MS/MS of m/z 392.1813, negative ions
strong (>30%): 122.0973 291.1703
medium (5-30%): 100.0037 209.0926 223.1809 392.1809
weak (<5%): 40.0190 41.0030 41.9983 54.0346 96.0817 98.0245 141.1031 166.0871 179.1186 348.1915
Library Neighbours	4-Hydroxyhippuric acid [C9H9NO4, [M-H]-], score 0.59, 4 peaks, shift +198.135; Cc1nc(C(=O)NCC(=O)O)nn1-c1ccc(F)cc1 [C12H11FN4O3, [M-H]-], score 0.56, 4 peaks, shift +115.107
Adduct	[M-H]-
Formula	C19H27N3O6
Fragments	291.1703 C16H23N2O3-; 223.1809 C13H23N2O-; 122.0973 C8H12N-
Diagnostic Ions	41.9983 = cyanate
Class	Organic acids and derivatives > Carboxylic acids and derivatives > Amino acids, peptides, and analogues
Groups	carboxylic acid, amide, imide, urea
Smiles	O=C(O)CNC(=O)C1C(=O)N(C2CCCCC2)C(=O)N(C2CCCCC2)C1=O
Name	Daprodustat
Instrument	Orbitrap ID-X, MSn scans merged into one pseudo-MS2
Collision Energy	merged NCE 20/30/40/60
